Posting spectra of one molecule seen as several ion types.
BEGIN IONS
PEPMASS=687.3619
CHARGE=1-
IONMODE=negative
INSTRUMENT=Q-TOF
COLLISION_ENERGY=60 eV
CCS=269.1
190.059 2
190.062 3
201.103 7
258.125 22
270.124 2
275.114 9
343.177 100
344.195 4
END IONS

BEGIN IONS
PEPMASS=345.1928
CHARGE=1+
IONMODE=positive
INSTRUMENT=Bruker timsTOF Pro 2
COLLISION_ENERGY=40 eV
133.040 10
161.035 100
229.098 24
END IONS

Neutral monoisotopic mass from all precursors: 344.1846 from 687.3619 as [2M-H]-, 344.1855 from 345.1928 as [M+H]+.
{"formula": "C18H24N4O3", "fragments": "from the [M+H]+ precursor, 229.098 C13H13N2O2+; 161.035 C8H5N2O2+; 133.040 C7H5N2O+", "smiles": "CNC(=O)CCN(C)C(=O)c1ccc2c(c1)[nH]c(=O)n2C1CCCC1"}
